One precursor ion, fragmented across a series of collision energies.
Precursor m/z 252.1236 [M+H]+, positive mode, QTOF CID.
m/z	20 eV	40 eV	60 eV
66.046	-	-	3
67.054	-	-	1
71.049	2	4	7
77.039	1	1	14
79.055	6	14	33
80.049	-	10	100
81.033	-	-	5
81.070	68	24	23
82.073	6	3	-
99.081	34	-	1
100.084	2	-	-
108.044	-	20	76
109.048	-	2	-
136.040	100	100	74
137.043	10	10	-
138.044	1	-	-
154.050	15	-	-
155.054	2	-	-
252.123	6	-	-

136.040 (C7H6NO2+) is most intense at low collision energy but is overtaken by 80.049 (C5H6N+) at high collision energy.
Q: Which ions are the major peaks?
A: 154.050 C7H8NO3+; 136.040 C7H6NO2+; 108.044 C6H6NO+; 99.081 C6H11O+; 81.070 C6H9+; 80.049 C5H6N+; 79.055 C6H7+
Q: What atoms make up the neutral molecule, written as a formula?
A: C13H17NO4
Q: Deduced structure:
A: Cc1ccc(C(=O)OCCC2CCCO2)c(=O)[nH]1
Q: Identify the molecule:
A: 2-(oxolan-2-yl)ethyl 6-methyl-2-oxo-1,2-dihydropyridine-3-carboxylate
